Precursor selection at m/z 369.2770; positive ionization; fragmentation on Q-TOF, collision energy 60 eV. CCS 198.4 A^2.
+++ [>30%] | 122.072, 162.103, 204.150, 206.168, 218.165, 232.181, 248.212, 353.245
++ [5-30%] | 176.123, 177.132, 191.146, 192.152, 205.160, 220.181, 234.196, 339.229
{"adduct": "[M+H]+", "formula": "C21H32N6", "smiles": "CC1CN(c2cc(C(C)(C)C)nc(C(C)(C)C)n2)CCN1c1cnccn1"}
